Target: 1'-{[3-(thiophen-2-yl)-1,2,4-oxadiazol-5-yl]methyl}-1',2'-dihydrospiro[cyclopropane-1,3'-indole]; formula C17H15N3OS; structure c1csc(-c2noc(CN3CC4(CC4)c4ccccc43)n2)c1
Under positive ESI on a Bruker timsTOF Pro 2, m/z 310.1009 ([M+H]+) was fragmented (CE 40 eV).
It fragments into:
strong (>30%): 158.0977 143.0741
medium (5-30%): 130.0658 117.0583 156.0816
weak (<5%): 110.0069 115.0549 129.0705 93.0585
Collision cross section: 237.7
